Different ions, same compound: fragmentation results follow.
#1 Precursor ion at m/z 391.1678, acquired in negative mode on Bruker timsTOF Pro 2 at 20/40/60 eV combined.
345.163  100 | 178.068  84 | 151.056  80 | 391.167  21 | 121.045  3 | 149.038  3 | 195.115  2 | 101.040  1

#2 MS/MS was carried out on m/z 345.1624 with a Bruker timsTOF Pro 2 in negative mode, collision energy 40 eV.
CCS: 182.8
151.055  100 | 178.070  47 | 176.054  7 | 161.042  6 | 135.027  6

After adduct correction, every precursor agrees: 346.1696 from 391.1678 as [M+HCOO]-; 346.1697 from 345.1624 as [M-H]-.
From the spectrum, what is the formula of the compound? C19H23FN2O3. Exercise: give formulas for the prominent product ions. from the [M-H]- precursor, 161.042 C10H6FO-, 135.027 C8H4FO-. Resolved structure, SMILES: C1COC(C2CC2)CC1NC(=O)NCc1oc2ccc(F)cc2c1C.
